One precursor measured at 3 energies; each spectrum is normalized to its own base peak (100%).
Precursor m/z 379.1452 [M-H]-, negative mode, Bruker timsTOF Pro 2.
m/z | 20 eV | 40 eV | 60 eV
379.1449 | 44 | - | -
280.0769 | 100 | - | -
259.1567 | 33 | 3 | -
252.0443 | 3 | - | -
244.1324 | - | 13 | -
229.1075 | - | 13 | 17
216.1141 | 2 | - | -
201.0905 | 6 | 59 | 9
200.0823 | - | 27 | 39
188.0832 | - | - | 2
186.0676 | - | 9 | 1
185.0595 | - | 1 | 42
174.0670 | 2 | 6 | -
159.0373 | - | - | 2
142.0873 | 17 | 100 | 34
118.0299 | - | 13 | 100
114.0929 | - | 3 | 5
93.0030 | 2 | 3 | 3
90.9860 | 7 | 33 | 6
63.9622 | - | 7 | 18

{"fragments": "280.0769 C12H14N3O3S-; 90.9860 C2H3O2S-; 63.9622 O2S-", "formula": "C17H24N4O4S", "smiles": "COc1ccc(-c2nnc(S(=O)(=O)C(C)C(=O)NC(C)(C)C)n2C)cc1", "name": "N-tert-butyl-2-{[5-(4-methoxyphenyl)-4-methyl-4H-1,2,4-triazol-3-yl]sulfonyl}propanamide"}
